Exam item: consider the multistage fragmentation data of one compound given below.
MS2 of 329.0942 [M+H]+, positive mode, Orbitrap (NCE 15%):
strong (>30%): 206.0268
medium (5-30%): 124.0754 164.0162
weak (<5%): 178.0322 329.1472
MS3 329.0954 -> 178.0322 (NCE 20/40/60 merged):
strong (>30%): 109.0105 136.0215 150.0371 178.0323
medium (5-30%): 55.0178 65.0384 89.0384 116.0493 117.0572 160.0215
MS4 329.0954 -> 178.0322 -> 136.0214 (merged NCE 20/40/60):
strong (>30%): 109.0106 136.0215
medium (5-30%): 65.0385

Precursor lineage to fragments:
C17H17N2O3S+ -(C8H9NO2)-> C9H8NOS+ -(C2H2O)-> C7H6NS+
{"formula": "C17H16N2O3S", "smiles": "O=C(CC1Sc2ccccc2NC1=O)Nc1ccccc1OC"}
